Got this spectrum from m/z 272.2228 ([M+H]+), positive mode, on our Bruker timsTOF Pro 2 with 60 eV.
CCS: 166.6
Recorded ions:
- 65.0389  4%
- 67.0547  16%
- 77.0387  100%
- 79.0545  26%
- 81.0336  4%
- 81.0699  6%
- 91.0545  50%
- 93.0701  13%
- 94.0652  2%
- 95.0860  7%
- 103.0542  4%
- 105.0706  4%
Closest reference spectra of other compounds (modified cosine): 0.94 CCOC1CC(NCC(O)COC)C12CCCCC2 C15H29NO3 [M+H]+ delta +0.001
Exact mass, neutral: 271.2147
State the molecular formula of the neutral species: C15H29NO3
Give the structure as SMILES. CCOC1CC(NCC(O)C(C)C)C12CCOCC2
State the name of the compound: 1-({3-ethoxy-7-oxaspiro[3.5]nonan-1-yl}amino)-3-methylbutan-2-ol
